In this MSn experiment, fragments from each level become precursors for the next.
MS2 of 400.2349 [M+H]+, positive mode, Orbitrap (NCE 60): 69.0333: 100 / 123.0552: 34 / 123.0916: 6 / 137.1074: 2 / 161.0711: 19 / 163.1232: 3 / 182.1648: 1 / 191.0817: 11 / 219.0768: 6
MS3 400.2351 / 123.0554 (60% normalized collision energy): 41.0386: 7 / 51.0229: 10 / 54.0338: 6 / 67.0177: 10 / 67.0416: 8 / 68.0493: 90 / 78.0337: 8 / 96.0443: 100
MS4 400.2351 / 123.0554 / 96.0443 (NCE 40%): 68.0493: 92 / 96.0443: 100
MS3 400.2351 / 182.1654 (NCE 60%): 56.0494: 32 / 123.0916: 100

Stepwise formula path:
C21H30N5O3+, minus C15H23N3O2 gives C6H7N2O+, minus CHN gives C5H6NO+
C21H30N5O3+, minus C11H10N2O3 gives C10H20N3+
What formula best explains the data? C21H29N5O3. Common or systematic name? N-[6-({METHYL[3-(1,3,5-TRIMETHYL-1H-PYRAZOL-4-YL)PROPYL]CARBAMOYL}METHOXY)PYRIDIN-3-YL]CYCLOPROPANECARBOXAMIDE. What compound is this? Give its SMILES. Cc1nn(C)c(C)c1CCCN(C)C(=O)COc1ccc(NC(=O)C2CC2)cn1.
